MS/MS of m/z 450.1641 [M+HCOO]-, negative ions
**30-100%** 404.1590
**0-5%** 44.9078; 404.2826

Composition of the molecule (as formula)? C21H22F3N3O2
Fragment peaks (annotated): 404.1590 C21H21F3N3O2-
Which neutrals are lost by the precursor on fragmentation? CH2O2 (formic acid from the adduct) to 404.1590
What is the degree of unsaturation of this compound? 11
SMILES: O=C(CNC(=O)c1cccc(C(F)(F)F)c1)NC1CCN(Cc2ccccc2)C1
Instrument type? Orbitrap ID-X
CE: NCE 15%
